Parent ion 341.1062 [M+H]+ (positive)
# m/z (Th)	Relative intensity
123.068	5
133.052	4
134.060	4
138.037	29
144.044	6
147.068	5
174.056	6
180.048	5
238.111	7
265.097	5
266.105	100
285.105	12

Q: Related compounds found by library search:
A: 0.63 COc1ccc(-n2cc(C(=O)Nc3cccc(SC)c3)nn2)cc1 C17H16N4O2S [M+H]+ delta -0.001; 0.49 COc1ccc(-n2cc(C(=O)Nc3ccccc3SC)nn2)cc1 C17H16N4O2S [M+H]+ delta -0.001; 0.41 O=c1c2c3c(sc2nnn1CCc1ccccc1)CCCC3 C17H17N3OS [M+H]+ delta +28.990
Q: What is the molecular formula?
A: C17H16N4O2S
Q: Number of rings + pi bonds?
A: 12
Q: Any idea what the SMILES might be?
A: COc1cccc(-n2cc(C(=O)Nc3ccc(SC)cc3)nn2)c1
Q: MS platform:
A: Bruker timsTOF Pro 2
Q: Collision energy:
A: 20 eV
Q: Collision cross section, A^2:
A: 178.8
